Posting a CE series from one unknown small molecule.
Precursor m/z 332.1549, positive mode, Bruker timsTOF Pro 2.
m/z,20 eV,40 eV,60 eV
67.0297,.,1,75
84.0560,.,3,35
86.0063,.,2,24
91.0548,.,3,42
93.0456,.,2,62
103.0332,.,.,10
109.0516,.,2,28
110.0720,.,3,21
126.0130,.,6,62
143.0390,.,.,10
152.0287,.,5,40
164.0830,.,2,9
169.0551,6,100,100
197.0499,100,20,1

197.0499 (C7H9N4OS+) rules the low-energy spectrum, and 169.0551 (C6H9N4S+) rules the high-energy one.
1. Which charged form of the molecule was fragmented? [M+H]+
2. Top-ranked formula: C16H21N5OS
3. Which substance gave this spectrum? 2-[(4,6-diaminopyrimidin-2-yl)sulfanyl]-N-(2-phenylpropyl)propanamide
4. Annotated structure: CC(Sc1nc(N)cc(N)n1)C(=O)NCC(C)c1ccccc1
